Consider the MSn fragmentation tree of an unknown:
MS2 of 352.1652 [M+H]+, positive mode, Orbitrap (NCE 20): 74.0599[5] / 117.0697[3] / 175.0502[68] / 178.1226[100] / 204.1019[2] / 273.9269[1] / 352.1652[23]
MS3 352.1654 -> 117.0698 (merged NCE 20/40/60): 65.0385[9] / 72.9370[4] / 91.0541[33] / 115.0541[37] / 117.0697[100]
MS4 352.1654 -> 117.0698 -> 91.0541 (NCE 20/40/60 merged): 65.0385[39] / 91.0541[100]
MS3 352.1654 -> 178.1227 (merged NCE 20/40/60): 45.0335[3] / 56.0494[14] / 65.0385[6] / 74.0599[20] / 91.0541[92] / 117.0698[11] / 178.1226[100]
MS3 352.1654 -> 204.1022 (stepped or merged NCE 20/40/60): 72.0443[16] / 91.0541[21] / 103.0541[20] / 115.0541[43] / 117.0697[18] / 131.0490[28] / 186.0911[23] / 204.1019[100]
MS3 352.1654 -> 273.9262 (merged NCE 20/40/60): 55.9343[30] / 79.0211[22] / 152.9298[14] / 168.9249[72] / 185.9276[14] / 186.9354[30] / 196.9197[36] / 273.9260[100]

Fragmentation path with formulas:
C20H22N3O3+ -(C11H13N3O3)-> C9H9+ -(C2H2)-> C7H7+
C20H22N3O3+ -(C9H6N2O2)-> C11H16NO+
C20H22N3O3+ -(C8H8N2O)-> C12H14NO2+
Which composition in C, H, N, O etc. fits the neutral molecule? C20H21N3O3. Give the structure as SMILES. Cc1nc2cc(NC(=O)N3CCOC(Cc4ccccc4)C3)ccc2o1.
